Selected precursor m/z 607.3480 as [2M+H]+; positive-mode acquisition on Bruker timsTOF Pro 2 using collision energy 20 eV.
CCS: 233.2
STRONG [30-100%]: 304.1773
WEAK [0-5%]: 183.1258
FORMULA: C15H21N5O2
GROUPS: amide; methoxy; pyrrolidine
SMILES: COC1CC(c2nncn2C)N(C(=O)c2[nH]c(C)cc2C)C1
